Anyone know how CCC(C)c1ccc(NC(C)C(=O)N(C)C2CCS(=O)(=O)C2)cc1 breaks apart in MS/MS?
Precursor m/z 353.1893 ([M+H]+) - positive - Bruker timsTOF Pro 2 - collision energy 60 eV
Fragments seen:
77.039 2
91.054 2
93.057 3
94.065 3
103.054 4
106.066 2
118.066 7
119.073 13
120.081 69
132.081 8
146.097 100
147.105 75
161.120 3
176.144 53
